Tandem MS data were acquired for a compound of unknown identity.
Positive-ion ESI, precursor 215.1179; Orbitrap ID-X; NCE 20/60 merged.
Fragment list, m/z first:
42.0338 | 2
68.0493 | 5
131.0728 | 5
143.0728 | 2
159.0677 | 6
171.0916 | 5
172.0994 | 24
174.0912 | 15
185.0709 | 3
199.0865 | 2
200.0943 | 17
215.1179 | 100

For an [M+H]+ ion, the uncharged species has mass 215.1179 - 1.0073 = 214.1106 Da.
Within 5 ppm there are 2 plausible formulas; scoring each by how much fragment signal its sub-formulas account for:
C13H14N2O 0.0 ppm, 100%
C5H16ClFN6 -1.3 ppm, 26%
Peak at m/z 172.0994: consistent with C11H12N2+ from C13H14N2O, impossible for C5H16ClFN6.
Fragments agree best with C13H14N2O, which has 8 rings plus double bonds and a 0.0 ppm error.
Proposed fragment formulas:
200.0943 C12H12N2O+, loss of a methyl radical (CH3)
174.0912 C11H12NO+, loss of acetonitrile (C2H3N)
172.0994 C11H12N2+, loss of C2H3O
171.0916 C11H11N2+, loss of C2H4O
159.0677 C10H9NO+, loss of C3H6N
131.0728 C9H9N+, loss of C4H6NO
68.0493 C4H6N+, loss of C9H9NO
Cleavage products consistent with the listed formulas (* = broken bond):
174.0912 *CCc1c(*)[nH]c2cc(OC)ccc12
171.0916 *C1=NCCc2c1[nH]c1cc(*)ccc21
159.0677 *Cc1c(*)[nH]c2cc(OC)ccc12
68.0493 *CCN=C(*)C
What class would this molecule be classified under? Alkaloids and derivatives / Harmala alkaloids
Taken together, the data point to harmaline (C13H14N2O; CC1=NCCc2c1[nH]c1cc(OC)ccc21).
